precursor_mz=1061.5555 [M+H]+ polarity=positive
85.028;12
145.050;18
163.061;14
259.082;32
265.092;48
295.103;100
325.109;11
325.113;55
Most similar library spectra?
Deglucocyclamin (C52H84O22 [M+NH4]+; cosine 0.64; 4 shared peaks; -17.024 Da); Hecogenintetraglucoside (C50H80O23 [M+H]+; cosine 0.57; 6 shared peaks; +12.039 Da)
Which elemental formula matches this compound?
C52H84O22
Label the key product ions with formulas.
325.113 C12H21O10+, 295.103 C11H19O9+, 265.092 C10H17O8+, 259.082 C11H15O7+, 163.061 C6H11O5+, 145.050 C6H9O4+, 85.028 C4H5O2+
Class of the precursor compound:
Terpene glycosides
Biosynthetic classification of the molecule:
Terpenoids > Triterpenoids > Oleanane triterpenoids
Tentative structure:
CC1(C)CCC2(C(=O)O)C(O)CC3(C)C(=CCC4C5(C)CCC(OC6OC(COC7OCC(O)C(O)C7OC7OCC(O)C(O)C7O)C(O)C(O)C6OC6OC(CO)C(O)C(O)C6O)C(C)(C)C5CCC43C)C2C1
What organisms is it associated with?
Pithecellobium dulce, Albizia inundata
Instrument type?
Orbitrap ID-X
Which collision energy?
merged NCE 15/20/60
